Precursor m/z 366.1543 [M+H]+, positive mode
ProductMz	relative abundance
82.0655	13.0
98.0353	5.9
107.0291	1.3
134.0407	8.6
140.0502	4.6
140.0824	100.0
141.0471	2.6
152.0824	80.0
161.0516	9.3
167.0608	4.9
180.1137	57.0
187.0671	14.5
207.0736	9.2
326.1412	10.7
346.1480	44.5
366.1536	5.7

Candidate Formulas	C17H18F3N5O (+1.9 ppm), C13H27Cl2F2N3O2 (+6.0 ppm), C13H24ClF4N3O2 (-6.3 ppm); 71 CHNOPSFCl formulas within 10 ppm
Formula	C17H18F3N5O
Fragments	180.1137 C9H14N3O+; 152.0824 C7H10N3O+; 140.0824 C6H10N3O+
Groups	aniline nitrogen; nitrile; benzene ring; trifluoromethyl
Smiles	C1CCn2c(nn(CCCNc3cc(C#N)ccc3C(F)(F)F)c2=O)C1
Instrument	Bruker timsTOF Pro 2
Collision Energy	20/40/60 eV combined
Ccs	182.0
